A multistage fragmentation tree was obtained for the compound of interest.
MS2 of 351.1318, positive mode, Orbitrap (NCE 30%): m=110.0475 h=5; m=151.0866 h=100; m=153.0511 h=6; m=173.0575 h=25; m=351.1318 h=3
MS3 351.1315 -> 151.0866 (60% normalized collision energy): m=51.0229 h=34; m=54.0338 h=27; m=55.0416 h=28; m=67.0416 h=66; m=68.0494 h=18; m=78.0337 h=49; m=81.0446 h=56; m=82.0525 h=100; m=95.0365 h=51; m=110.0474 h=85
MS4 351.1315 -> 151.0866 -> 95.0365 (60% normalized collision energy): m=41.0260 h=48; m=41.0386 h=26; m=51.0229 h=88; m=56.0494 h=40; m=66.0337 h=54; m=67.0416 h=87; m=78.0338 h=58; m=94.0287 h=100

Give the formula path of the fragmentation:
C18H18F3N2O2+ -(C10H7F3O)-> C8H11N2O+ -(C3H6N)-> C5H5NO+
By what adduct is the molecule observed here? [M+H]+. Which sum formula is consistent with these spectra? C18H17F3N2O2. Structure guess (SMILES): CC1CN(C(=O)C(C)c2ccccc2C(F)(F)F)c2cccnc2O1.
